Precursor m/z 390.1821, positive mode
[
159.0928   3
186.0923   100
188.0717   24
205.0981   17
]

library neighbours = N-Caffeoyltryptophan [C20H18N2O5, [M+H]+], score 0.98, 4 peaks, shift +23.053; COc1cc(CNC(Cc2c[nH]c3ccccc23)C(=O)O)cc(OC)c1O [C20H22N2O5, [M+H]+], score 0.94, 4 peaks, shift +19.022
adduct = [M+H]+
candidate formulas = C12H28FN5O6S (+1.0 ppm), C23H23N3O3 (+2.3 ppm), C13H21F6N7 (-3.7 ppm); 91 CHNOPSFCl formulas within 10 ppm
formula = C23H23N3O3
fragments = 205.0981 C11H13N2O2+; 188.0717 C11H10NO2+; 186.0923 C12H12NO+
class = Organic acids and derivatives / Carboxylic acids and derivatives
smiles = O=C(CCCc1c[nH]c2ccccc12)NC(Cc1c[nH]c2ccccc12)C(=O)O
instrument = Bruker timsTOF Pro 2
collision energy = 20 eV
ccs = 185.5
